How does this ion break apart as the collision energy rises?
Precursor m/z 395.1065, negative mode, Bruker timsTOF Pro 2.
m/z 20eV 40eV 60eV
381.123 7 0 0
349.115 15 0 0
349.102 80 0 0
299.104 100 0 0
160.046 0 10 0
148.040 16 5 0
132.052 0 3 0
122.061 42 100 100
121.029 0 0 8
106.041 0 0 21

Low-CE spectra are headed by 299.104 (C16H15N2O4-); high-CE spectra are headed by 122.061 (C7H8NO-).
Which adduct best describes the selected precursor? [M+HCOO]-. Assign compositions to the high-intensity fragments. 349.102 C17H15F2N2O4-, 299.104 C16H15N2O4-, 148.040 C8H6NO2-, 122.061 C7H8NO-, 106.041 C7H6O-. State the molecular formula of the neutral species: C17H16F2N2O4. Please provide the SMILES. O=C(NCc1ccc2c(c1)OCO2)NCc1ccccc1OC(F)F.
